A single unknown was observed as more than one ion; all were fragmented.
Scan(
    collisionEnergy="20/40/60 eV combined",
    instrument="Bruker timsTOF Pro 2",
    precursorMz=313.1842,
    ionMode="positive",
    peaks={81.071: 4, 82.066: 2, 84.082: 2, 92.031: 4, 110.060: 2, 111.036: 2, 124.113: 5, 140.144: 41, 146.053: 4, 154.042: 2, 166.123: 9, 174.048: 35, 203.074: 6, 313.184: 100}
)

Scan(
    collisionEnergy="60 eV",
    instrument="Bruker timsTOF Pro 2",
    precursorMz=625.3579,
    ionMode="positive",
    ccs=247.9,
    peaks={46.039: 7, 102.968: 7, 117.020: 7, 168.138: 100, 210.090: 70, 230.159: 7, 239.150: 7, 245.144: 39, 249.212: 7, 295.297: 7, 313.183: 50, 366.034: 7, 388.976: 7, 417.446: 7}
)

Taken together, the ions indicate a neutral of 312.1769 from 313.1842 as [M+H]+, 312.1753 from 625.3579 as [2M+H]+.
Formula: C15H22F2N4O
Fragments: from the [M+H]+ precursor, 203.074 C7H9F2N4O+; 174.048 C6H6F2N3O+; 166.123 C10H16NO+; 140.144 C9H18N+; 124.113 C8H14N+
Smiles: CC(C)(C)C1=CCN(C(=O)Nc2cnn(CC(F)F)c2)CC1
